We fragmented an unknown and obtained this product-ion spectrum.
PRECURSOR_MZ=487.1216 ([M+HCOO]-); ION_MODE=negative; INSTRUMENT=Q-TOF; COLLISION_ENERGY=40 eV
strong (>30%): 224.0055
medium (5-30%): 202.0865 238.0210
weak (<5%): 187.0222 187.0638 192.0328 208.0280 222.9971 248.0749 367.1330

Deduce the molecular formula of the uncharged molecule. C22H23ClN4O2S
Q: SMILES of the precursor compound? COc1ccc(C(NC(=O)CSc2nnc(-c3ccc(Cl)cc3)n2C)C2CC2)cc1
